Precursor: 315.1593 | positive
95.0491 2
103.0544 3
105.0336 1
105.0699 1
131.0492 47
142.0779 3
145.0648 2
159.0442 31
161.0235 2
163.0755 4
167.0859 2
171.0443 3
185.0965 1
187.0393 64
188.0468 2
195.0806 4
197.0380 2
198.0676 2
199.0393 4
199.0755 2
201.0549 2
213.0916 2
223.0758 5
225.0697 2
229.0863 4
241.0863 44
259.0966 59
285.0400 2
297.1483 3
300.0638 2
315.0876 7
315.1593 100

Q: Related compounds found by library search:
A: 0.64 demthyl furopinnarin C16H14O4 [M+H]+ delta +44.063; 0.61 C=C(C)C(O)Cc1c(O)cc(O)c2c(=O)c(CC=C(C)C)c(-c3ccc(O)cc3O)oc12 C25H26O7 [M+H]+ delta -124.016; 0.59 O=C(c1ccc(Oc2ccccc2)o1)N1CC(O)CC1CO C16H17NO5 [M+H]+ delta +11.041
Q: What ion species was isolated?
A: [M+H]+
Q: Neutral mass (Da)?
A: 314.1518
Q: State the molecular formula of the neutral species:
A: C19H22O4
Q: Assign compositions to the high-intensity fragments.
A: 259.0966 C15H15O4+; 241.0863 C15H13O3+; 187.0393 C11H7O3+; 159.0442 C10H7O2+; 131.0492 C9H7O+
Q: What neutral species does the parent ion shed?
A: C4H8 (butene) to 259.0966
Q: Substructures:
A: alcohol; benzene ring; prenyl
Q: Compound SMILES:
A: CC(C)=CCc1c2c(cc3ccc(=O)oc13)CC(C(C)(C)O)O2
Q: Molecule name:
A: 2-(2-hydroxypropan-2-yl)-9-(3-methylbut-2-enyl)-2,3-dihydrofuro[3,2-g]chromen-7-one
Q: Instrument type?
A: Orbitrap ID-X
Q: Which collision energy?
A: NCE 20/30/60 merged
